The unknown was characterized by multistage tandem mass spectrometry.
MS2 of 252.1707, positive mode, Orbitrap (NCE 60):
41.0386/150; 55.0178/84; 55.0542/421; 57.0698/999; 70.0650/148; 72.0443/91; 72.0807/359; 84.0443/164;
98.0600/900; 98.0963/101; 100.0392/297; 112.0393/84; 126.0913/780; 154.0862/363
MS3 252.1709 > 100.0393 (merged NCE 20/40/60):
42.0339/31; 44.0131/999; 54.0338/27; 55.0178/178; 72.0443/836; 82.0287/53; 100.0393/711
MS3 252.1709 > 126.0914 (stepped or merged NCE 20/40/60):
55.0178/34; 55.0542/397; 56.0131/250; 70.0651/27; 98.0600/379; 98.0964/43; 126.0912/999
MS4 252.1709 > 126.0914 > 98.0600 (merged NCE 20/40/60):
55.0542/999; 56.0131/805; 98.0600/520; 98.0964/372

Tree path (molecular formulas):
C13H22N3O2+ -(C6H10N2O)-> C7H12NO+ -(C2H4)-> C5H8NO+
1. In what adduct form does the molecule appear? [M+H]+
2. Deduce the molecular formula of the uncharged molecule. C13H21N3O2
3. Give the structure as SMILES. O=C(CCc1nc(C(C)(C)C)no1)N1CCCC1
